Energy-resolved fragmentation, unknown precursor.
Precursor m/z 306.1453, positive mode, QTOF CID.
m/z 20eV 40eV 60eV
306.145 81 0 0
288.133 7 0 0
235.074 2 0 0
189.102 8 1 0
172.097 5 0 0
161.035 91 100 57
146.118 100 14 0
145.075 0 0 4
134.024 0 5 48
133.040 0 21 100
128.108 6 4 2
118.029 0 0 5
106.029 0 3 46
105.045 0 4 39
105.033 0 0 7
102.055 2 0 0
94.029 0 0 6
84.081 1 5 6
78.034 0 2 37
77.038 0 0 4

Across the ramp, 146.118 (C7H16NO2+) is the base peak at the low end and 133.040 (C7H5N2O+) at the high end.
adduct	[M+H]+
fragments	161.035 C8H5N2O2+; 146.118 C7H16NO2+; 133.040 C7H5N2O+; 105.045 C6H5N2+; 78.034 C5H4N+
formula	C15H19N3O4
smiles	C(=O)(c1cc(-c2ccoc2)n[nH]1)N1CC(CO)OC(C)(C)C1
